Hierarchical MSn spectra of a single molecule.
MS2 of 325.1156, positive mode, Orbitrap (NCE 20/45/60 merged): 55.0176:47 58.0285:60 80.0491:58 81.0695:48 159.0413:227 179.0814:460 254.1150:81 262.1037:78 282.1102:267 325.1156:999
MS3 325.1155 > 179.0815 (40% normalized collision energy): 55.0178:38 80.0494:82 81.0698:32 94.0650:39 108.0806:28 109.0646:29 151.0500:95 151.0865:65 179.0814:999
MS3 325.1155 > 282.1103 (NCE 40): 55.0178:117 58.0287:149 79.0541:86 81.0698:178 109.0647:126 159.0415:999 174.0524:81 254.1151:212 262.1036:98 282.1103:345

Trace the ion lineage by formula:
C16H16F3N2O2+ -(C7H5F3)-> C9H11N2O2+
C16H16F3N2O2+ -(CHNO)-> C15H15F3NO+
ADDUCT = [M+H]+
FORMULA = C16H15F3N2O2
SMILES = CN1C(=O)NC(c2cccc(C(F)(F)F)c2)C2=C1CCCC2=O
NAME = 1-methyl-4-[3-(trifluoromethyl)phenyl]-4,6,7,8-tetrahydroquinazoline-2,5(1H,3H)-dione
